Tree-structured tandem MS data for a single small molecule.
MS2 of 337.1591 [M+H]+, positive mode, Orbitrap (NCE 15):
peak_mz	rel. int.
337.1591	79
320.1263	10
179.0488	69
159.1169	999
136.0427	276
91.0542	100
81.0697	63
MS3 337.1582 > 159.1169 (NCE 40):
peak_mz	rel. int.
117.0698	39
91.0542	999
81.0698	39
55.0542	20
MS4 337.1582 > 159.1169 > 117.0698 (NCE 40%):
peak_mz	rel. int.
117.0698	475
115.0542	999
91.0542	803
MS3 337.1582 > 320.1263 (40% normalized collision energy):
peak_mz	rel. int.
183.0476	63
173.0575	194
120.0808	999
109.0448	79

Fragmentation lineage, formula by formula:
C17H25N2O3S+ -(C5H10N2O3S)-> C12H15+ -(C3H6)-> C9H9+
Elemental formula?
C17H24N2O3S
What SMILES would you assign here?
O=C(NC(c1ccccc1)C1CCCC1)N1CCS(=O)(=O)CC1
